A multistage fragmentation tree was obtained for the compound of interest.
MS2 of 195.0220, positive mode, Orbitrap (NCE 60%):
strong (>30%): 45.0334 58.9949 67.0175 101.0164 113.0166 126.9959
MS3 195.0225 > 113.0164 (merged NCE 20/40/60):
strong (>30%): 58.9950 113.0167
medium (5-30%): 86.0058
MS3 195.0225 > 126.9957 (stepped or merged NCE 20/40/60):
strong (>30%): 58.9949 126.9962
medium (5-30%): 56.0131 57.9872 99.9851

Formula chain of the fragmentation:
C8H7N2O2S+ -(C4H2O2)-> C4H5N2S+
C8H7N2O2S+ -(C4H4O)-> C4H3N2OS+
{"adduct": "[M+H-H2O]+", "formula": "C8H8N2O3S", "smiles": "C(=O)(O)C1CC(=O)N(c2nccs2)C1"}
